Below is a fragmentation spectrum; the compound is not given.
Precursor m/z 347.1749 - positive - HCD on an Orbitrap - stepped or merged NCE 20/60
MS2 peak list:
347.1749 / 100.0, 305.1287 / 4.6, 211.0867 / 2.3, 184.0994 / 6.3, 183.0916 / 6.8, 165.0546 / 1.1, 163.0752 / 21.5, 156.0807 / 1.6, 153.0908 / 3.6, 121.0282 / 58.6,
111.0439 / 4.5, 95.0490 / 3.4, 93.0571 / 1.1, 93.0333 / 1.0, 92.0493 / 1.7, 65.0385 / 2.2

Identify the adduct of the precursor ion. [M+H]+. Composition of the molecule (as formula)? C22H22N2O2. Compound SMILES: CCCOc1cccc(C(=O)Nc2ccc(Cc3ccncc3)cc2)c1.
